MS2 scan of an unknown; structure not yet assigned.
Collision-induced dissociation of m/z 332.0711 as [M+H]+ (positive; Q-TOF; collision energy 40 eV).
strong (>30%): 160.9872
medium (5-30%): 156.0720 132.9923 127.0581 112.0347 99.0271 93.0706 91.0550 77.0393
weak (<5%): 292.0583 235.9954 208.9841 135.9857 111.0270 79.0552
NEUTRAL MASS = 331.0625
PRECURSOR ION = C13H16F2N3OS2+
FRAGMENTS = 160.9872 C6H3F2OS+; 156.0720 C7H12N2S+; 132.9923 C5H3F2S+
FORMULA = C13H15F2N3OS2
RDBE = 7
GROUPS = amide, thiophene
SMILES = CC(C)(C)c1nnc(CNC(=O)c2ccsc2C(F)F)s1
